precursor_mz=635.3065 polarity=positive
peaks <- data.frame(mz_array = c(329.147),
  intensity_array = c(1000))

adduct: [2M+Na]+
formula: C16H22N2O4
rdbe: 7
instrument: Bruker timsTOF Pro 2
collision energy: 20 eV
ccs: 261.8
